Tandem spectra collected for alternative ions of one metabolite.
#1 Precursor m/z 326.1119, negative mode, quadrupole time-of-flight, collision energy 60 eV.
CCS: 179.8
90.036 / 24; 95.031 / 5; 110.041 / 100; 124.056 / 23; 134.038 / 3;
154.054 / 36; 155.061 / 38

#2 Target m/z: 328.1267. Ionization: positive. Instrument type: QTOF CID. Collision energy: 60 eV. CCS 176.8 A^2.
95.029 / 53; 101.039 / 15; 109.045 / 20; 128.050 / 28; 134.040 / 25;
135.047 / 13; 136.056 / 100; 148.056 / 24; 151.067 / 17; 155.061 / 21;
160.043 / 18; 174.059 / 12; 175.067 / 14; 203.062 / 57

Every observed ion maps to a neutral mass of 327.1192 from 326.1119 as [M-H]-; 327.1194 from 328.1267 as [M+H]+.
FORMULA	C18H15F2N3O
FRAGMENTS	from the [M+H]+ precursor, 203.062 C11H8FN2O+; 155.061 C10H7N2+; 136.056 C8H7FN+; 134.040 C8H5FN+; 95.029 C6H4F+
SMILES	Cc1c(F)cccc1NC(=O)c1cnn(-c2ccccc2F)c1C
